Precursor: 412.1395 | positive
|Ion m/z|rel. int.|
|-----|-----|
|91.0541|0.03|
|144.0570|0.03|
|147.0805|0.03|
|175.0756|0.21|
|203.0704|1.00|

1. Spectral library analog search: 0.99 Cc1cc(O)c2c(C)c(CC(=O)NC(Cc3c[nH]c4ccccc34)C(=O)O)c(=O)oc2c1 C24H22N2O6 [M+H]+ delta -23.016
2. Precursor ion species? [M+H]+
3. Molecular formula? C22H21NO7
4. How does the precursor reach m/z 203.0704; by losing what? C10H11NO4
5. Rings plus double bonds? 13
6. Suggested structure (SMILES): Cc1cc(O)c2c(C)c(CC(=O)NC(Cc3ccc(O)cc3)C(=O)O)c(=O)oc2c1
7. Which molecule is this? EiM07-29502
8. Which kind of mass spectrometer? Orbitrap ID-X
9. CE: 60% (normalized)
